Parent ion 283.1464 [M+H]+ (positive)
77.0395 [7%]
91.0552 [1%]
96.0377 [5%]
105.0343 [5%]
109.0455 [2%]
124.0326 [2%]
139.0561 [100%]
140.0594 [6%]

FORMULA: C14H19FN2O3
SMILES: COc1ccc(CN2CCOC(C)C2C(N)=O)cc1F
INSTRUMENT: Bruker timsTOF Pro 2
COLLISION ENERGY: stepped 20/40/60 eV
CCS: 164.3
